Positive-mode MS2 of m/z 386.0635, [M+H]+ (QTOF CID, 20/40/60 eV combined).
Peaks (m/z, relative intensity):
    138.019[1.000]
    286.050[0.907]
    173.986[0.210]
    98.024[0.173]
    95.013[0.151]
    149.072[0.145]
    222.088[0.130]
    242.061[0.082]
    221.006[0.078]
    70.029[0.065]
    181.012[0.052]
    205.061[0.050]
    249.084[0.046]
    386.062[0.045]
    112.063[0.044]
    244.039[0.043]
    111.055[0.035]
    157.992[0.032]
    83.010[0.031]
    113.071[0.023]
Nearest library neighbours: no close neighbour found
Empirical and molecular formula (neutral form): C12H14F3N3O6S
Assign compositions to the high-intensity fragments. 286.050 C10H12N3O5S+, 112.063 C5H8N2O+, 98.024 C4H4NO2+, 95.013 C5H3O2+, 70.029 C3H4NO+
What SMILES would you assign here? c1(S(=O)(=O)N2CCN(C(=O)OCC(F)(F)F)CC2)ccc(C(N)=O)o1
Compound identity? 2,2,2-trifluoroethyl 4-[(5-carbamoylfuran-2-yl)sulfonyl]piperazine-1-carboxylate
